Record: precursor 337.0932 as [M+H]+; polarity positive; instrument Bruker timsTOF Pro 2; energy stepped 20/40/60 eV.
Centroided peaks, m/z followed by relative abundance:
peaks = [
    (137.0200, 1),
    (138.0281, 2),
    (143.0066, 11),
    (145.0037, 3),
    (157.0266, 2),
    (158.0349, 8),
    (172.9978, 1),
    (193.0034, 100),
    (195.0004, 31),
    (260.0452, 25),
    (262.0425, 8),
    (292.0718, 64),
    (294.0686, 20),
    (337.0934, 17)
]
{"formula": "C14H16ClF3N2O2", "groups": "amide, methoxy, tertiary amine, benzene ring, pyrrolidine, trifluoromethyl, aryl chloride", "name": "(2S,4S)-1-{[2-chloro-5-(trifluoromethyl)phenyl]methyl}-4-methoxypyrrolidine-2-carboxamide", "smiles": "COC1CC(C(N)=O)N(Cc2cc(C(F)(F)F)ccc2Cl)C1"}
